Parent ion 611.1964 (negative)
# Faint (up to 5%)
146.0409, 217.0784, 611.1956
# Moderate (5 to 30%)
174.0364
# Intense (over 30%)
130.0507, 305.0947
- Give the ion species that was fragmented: [2M-H]-
- Suggest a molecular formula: C15H15FN2O4
- Write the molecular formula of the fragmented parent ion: C30H29F2N4O8-
- Exercise: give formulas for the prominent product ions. 305.0947 C15H14FN2O4-; 217.0784 C12H10FN2O-; 174.0364 C10H5FNO-; 146.0409 C9H5FN-; 130.0507 C5H8NO3-
- Annotated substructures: carboxylic acid, amide, benzene ring, indole, morpholine, aryl fluoride
- What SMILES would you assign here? O=C(O)C1CN(C(=O)Cc2c[nH]c3cc(F)ccc23)CCO1
- Identity: 4-[2-(6-fluoro-1H-indol-3-yl)acetyl]morpholine-2-carboxylic acid
- Instrument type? Bruker timsTOF Pro 2
- CE: 20/40/60 eV combined
- CCS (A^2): 227.1
